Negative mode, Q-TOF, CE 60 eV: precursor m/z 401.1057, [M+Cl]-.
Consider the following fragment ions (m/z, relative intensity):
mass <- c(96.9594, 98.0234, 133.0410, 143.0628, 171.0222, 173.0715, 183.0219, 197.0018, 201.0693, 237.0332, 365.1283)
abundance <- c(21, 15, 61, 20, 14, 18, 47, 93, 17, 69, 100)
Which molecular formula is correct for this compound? C16H22N4O4S
Structure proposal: c1ccc(S(N)(=O)=O)cc1N1CC(C(=O)N2CCNCC2C)CC1=O
Structure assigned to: 3-[4-(2-methylpiperazine-1-carbonyl)-2-oxopyrrolidin-1-yl]benzene-1-sulfonamide
